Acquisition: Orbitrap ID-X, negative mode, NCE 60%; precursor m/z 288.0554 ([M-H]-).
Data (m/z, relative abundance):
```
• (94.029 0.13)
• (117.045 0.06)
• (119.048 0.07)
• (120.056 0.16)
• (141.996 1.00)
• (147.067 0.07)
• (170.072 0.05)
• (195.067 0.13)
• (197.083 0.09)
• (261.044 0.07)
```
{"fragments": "147.067 C7H7N4-; 141.996 C5H4NO2S-; 120.056 C6H6N3-; 119.048 C6H5N3-; 117.045 C7H5N2-", "formula": "C12H11N5O2S", "rdbe": "10", "groups": "sulfonamide, pyridine, pyrazole, pyrimidine", "smiles": "Cc1cnn2cc(NS(=O)(=O)c3cccnc3)cnc12"}
